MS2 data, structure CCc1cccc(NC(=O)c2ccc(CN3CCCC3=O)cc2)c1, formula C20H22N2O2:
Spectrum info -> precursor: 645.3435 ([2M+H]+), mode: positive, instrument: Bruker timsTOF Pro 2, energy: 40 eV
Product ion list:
+++ [> 30 %]: 323.1762. ++ [5–30 %]: 202.0868. + [≤ 5 %]: 238.1225.
CCS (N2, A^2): 252.9
